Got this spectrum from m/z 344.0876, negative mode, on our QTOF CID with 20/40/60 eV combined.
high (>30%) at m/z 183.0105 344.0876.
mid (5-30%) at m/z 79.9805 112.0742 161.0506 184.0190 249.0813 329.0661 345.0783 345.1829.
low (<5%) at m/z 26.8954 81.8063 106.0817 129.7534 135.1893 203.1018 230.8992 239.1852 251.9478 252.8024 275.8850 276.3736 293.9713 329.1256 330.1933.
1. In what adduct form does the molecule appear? [M-H]-
2. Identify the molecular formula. C17H16FN3O2S
3. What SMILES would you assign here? CC(Nc1ccnc2cc(F)ccc12)c1cccc(S(N)(=O)=O)c1
4. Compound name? 3-{1-[(7-fluoroquinolin-4-yl)amino]ethyl}benzene-1-sulfonamide
